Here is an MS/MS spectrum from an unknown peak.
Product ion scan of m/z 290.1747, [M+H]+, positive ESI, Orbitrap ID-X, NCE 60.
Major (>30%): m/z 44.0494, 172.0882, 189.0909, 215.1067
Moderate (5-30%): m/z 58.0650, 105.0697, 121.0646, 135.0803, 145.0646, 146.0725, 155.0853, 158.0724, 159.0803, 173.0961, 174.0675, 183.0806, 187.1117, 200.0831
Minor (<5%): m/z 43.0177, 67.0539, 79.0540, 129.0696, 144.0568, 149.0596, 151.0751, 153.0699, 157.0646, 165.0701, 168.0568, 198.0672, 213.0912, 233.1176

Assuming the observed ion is [M+H]+, M is 290.1747 - 1.0073 = 289.1674 Da.
How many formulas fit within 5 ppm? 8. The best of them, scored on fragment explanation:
C17H23NO3 -1.3 ppm, 94%
C12H24ClN5O +1.7 ppm, 61%
C11H24N5O2P +2.3 ppm, 82%
C10H20FN7O2 +4.1 ppm, 89%
Anyone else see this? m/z 233.1176 fits C14H17O3+ from C17H23NO3 but nothing from C10H20FN7O2.
best_formula=C17H23NO3 ppm_error=-1.3 rdbe=7
Fragment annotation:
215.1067 C14H15O2+, loss of C3H9NO
189.0909 C12H13O2+, loss of C5H11NO
187.1117 C13H15O+, loss of C4H9NO2
172.0882 C12H12O+, loss of C5H12NO2
159.0803 C11H11O+, loss of C6H13NO2
155.0853 C12H11+, loss of C5H13NO3
44.0494 C2H6N+, loss of C15H18O3
npclassifier: Alkaloids; Tyrosine alkaloids; Amarylidaceae alkaloids
Most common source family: Amaryllidaceae
Everything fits Lycoramine, C17H23NO3, SMILES COc1ccc2c3c1OC1CC(O)CCC31CCN(C)C2.
